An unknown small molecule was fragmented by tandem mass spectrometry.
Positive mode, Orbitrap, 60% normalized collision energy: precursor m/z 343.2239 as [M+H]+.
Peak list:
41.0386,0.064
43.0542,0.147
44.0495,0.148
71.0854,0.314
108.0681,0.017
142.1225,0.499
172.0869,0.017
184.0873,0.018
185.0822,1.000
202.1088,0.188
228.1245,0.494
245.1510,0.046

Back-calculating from [M+H]+, 343.2239 - 1.0073 yields a neutral mass of 342.2166 Da.
5 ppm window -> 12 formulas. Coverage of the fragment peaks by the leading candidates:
C14H31FN2O6 0.0 ppm, 71%
C18H26N6O -0.5 ppm, 100%
C10H30N8O3S +1.4 ppm, 59%
In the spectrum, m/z 202.1088 is attributed to C10H12N5+ from C18H26N6O, which C14H31FN2O6 cannot reproduce.
Taking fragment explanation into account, C18H26N6O ranks highest (-0.5 ppm; RDBE 9).
Diagnostic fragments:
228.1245 C12H14N5+, loss of C6H13NO
202.1088 C10H12N5+, loss of C8H15NO
185.0822 C10H9N4+, loss of C8H18N2O
142.1225 C8H16NO+, loss of C10H11N5
71.0854 C5H11+, loss of C13H16N6O
Record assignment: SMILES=CCC(CC)C(=O)NCCNc1ccc(Nc2cccc(C)n2)nn1; formula=C18H26N6O
